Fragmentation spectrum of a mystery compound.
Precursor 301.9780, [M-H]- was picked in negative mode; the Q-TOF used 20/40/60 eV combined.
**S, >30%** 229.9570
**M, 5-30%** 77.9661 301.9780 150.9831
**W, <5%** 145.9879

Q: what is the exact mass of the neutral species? 302.9847
Exercise: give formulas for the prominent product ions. 229.9570 C5H3F3NO2S2-; 150.9831 C5H2F3S-; 77.9661 NO2S-
m/z 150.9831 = C5H2F3S-
For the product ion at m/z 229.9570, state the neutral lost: C3H4O2
Neutral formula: C8H8F3NO4S2
Can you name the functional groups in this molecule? carboxylic acid, sulfonamide, thiophene, trifluoromethyl
Putative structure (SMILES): O=C(O)CCNS(=O)(=O)c1ccc(C(F)(F)F)s1
